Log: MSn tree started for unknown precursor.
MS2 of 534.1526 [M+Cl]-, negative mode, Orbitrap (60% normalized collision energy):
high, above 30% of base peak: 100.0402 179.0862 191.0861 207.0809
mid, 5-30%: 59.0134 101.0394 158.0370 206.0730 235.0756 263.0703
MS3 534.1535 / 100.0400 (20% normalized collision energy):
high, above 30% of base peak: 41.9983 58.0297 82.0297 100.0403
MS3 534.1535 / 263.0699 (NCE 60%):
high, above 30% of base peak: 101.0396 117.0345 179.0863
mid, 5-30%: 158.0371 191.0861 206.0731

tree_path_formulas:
C26H29ClNO9-, minus C22H23ClO7 gives C4H6NO2-
Provide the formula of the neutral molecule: C26H29NO9. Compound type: Organic oxygen compounds > Organooxygen compounds > Carbohydrates and carbohydrate conjugates. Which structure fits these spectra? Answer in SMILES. COCC1OC(OC2OC(=O)C(C(O)c3ccccc3)=C2c2ccccc2)C(NC(C)=O)C(O)C1O.
